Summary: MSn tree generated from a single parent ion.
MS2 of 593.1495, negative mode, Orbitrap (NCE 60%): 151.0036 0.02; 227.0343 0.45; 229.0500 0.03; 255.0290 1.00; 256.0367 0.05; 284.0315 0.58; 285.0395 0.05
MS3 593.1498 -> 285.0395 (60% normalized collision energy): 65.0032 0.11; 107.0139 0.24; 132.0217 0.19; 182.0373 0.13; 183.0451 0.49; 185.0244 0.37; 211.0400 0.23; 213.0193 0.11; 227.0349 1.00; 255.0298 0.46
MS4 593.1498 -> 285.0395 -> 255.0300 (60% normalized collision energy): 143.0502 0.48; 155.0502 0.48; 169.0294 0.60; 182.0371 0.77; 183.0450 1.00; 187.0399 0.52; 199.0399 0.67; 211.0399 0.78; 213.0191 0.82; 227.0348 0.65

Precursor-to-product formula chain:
C27H29O15- -(C12H20O9)-> C15H9O6- -(CH2O)-> C14H7O5-
Fragmented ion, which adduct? [M-H]-
Provide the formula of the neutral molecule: C27H30O15
Natural-product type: Shikimates and Phenylpropanoids / Flavonoids / Flavonols
Candidate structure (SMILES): c12c(O)cc(O)cc1oc(-c1ccc(O)cc1)c(OC1OC(CO)C(O)C(O)C1OC1OC(C)C(O)C(O)C1O)c2=O
Annotated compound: kaempferol 3-neohesperidoside
